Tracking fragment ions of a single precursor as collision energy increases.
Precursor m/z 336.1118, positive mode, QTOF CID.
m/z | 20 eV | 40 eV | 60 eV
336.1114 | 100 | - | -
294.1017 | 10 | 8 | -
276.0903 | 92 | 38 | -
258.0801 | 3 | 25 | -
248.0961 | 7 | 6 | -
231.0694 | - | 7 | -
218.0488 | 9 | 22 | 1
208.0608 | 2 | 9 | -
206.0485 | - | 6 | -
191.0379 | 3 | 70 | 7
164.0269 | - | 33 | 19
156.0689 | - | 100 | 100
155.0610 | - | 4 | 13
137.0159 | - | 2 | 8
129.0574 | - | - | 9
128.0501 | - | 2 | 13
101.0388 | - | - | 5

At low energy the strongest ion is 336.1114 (C16H19ClN3O3+), but at high energy 156.0689 (C10H8N2+) outgrows it.
Adduct	[M+H]+
Formula	C16H18ClN3O3
Smiles	CC(=O)OC(C)(C)C(=O)NCc1c(Cl)cccc1-n1ccnc1
